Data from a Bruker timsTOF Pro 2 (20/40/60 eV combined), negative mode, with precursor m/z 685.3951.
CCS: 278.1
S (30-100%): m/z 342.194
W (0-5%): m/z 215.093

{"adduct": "[2M-H]-", "neutral_mass": "343.2008", "formula": "C18H25N5O2", "smiles": "CCc1cc(=O)[nH]c(-c2ccc(NCCNC(=O)C(C)(C)C)nc2)n1"}
